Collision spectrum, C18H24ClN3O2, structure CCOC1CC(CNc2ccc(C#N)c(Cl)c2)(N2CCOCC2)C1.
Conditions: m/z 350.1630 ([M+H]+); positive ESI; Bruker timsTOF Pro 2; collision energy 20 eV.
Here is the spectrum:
350.1634[100]; 304.1212[4]; 263.0909[12]; 219.0684[5]; 217.0533[72]; 198.1493[67]; 191.0374[9]; 182.0842[3]; 154.1229[3]; 152.1074[27]; 150.0921[4]; 88.0764[13]
Ion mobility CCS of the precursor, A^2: 188.2
